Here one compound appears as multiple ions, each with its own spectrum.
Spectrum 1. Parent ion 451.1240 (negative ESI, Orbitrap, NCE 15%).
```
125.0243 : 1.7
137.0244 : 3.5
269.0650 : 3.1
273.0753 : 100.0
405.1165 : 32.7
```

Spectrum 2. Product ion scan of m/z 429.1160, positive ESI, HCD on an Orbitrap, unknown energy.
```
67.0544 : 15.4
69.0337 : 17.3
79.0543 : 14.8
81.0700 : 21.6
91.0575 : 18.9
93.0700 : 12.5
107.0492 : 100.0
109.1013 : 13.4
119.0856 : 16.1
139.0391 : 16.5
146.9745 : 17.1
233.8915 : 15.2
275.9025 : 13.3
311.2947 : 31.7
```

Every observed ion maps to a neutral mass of 406.1258 from 451.1240 as [M+HCOO]-, 406.1268 from 429.1160 as [M+Na]+.
From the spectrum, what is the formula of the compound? C20H22O9
Peak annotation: from the [M+Na]+ precursor, 139.0391 C7H7O3+; 107.0492 C7H7O+; 81.0700 C6H9+; 69.0337 C4H5O+; 67.0544 C5H7+
Structural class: Phenylpropanoids and polyketides > Flavonoids > Flavonoid glycosides
Putative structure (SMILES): OCC1OC(Oc2cc(O)c3c(c2)OC(c2ccc(O)cc2)C(O)C3)C(O)C1O
